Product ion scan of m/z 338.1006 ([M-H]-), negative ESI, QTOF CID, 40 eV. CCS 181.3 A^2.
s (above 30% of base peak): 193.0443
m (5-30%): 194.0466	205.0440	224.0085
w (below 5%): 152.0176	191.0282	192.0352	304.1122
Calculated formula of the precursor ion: C15H20N3O2S2-. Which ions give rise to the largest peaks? 224.0085 C9H8N2OS2-, 193.0443 C9H9N2OS-. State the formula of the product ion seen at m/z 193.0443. C9H9N2OS-. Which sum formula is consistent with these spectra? C15H21N3O2S2. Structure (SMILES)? Cc1sc2nc(CSCC(=O)NC(C)(C)C)[nH]c(=O)c2c1C. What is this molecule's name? N-tert-butyl-2-[({5,6-dimethyl-4-oxo-3H,4H-thieno[2,3-d]pyrimidin-2-yl}methyl)sulfanyl]acetamide.
